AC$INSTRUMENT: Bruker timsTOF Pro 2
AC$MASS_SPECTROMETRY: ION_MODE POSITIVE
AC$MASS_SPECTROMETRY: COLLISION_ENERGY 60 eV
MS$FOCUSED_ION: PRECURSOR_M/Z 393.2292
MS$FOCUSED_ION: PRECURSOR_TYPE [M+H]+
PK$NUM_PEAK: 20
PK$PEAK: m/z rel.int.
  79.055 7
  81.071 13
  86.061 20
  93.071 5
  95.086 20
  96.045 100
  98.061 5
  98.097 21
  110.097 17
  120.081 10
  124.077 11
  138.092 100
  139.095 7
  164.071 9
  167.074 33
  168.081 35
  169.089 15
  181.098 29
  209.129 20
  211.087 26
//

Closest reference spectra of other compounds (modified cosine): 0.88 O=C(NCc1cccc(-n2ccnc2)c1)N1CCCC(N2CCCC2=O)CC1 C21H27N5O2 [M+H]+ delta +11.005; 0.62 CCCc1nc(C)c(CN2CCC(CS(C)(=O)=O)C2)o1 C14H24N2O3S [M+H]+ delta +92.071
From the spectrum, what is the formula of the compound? C23H28N4O2
Can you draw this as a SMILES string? N1(C2CCCN(C(=O)NCc3cccc(-c4cccnc4)c3)CC2)CCCC1=O
Structure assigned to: 4-(2-oxopyrrolidin-1-yl)-N-{[3-(pyridin-3-yl)phenyl]methyl}azepane-1-carboxamide
